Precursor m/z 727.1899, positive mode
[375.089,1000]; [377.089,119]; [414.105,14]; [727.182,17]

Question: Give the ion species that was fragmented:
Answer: [2M+Na]+
Question: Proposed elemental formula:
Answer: C18H16N4O2S
Question: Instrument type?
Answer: Bruker timsTOF Pro 2
Question: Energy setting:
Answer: 20 eV
Question: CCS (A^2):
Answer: 258.5
